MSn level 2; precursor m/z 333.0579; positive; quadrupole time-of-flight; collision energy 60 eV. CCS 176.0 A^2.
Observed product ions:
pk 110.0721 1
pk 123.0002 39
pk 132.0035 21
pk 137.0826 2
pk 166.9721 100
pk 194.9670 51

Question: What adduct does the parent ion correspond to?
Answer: [M+H]+
Question: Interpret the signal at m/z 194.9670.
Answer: C9H4ClOS+
Question: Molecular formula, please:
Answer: C15H13ClN4OS
Question: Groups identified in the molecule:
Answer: amide, benzene ring, thiophene, aryl chloride
Question: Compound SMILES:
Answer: Cc1nnc2n1CCN(C(=O)c1sc3ccccc3c1Cl)C2
Question: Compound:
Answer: 7-(3-chloro-1-benzothiophene-2-carbonyl)-3-methyl-5H,6H,7H,8H-[1,2,4]triazolo[4,3-a]pyrazine
